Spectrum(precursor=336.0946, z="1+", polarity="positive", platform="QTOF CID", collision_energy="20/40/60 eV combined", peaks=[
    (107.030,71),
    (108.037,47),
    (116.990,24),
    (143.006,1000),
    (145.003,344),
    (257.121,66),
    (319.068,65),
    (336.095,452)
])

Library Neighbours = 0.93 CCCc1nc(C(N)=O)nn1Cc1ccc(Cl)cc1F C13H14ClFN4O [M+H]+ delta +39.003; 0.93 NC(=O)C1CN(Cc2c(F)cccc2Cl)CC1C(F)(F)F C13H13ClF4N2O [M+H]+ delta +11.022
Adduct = [M+H]+
Neutral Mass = 335.0871
Formula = C13H19ClFN3O2S
Fragments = 319.068 C13H17ClFN2O2S+, 257.121 C13H19ClFN2+, 143.006 C7H5ClF+, 108.037 C7H5F+, 107.030 C7H4F+
Groups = tertiary amine, sulfonamide, benzene ring, piperidine, aryl fluoride, aryl chloride
Smiles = NS(=O)(=O)NCC1CCCN(Cc2ccc(F)cc2Cl)C1
